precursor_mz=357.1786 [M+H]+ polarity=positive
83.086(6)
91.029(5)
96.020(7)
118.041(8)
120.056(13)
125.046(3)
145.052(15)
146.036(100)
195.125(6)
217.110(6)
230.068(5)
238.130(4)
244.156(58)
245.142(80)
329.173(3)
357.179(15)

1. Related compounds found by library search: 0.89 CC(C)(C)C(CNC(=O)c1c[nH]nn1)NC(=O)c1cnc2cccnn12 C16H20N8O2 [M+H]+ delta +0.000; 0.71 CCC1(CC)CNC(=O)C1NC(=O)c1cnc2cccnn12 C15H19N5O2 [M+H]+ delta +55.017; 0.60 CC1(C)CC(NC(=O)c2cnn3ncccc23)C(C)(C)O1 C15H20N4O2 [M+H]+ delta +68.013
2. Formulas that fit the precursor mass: C16H20N8O2 (+1.1 ppm), C12H25FN4O7 (+1.7 ppm), C15H30ClFN2O2S (+3.6 ppm), C13H26F2N4O3S (+5.5 ppm), C9H25FN10S2 (+6.8 ppm); 57 CHNOPSFCl formulas within 10 ppm
3. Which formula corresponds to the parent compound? C16H20N8O2
4. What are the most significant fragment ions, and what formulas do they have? 245.142 C13H17N4O+; 244.156 C13H18N5+; 146.036 C7H4N3O+
5. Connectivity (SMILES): CC(C)C(CCNC(=O)c1c[nH]nn1)NC(=O)c1cnc2cccnn12
6. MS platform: Bruker timsTOF Pro 2
7. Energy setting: 20/40/60 eV combined
8. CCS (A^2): 187.0
